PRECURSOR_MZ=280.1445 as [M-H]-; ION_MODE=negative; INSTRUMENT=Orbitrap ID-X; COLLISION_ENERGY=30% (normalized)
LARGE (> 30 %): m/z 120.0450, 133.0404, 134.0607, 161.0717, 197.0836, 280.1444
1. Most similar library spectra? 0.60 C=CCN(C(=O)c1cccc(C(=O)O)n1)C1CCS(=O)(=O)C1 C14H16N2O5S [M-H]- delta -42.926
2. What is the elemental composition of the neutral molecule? C17H19N3O
3. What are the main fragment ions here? 197.0836 C13H11NO-; 161.0717 C9H9N2O-; 120.0450 C7H6NO-
4. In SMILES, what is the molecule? Cc1ccc(N(CC2=NCCN2)c2cccc(O)c2)cc1
5. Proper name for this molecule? phentolamine
